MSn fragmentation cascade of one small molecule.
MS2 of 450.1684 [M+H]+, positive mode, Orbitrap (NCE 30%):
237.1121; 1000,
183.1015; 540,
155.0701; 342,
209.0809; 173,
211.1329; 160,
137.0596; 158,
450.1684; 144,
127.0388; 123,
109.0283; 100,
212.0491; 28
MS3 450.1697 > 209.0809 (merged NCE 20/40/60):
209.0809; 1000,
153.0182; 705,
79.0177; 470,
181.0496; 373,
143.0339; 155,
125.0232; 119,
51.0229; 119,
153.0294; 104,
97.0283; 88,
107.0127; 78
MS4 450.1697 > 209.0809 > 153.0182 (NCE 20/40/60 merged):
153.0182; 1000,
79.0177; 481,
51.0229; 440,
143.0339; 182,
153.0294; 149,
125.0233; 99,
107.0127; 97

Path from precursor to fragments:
C21H28N3O6S+ -(C10H15N3O2S)-> C11H13O4+ -(C4H8)-> C7H5O4+
{"formula": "C21H27N3O6S", "smiles": "CCOc1cc(C(=O)Nc2ccc3c(c2)N(C)S(=O)(=O)N3C)cc(OCC)c1OCC"}
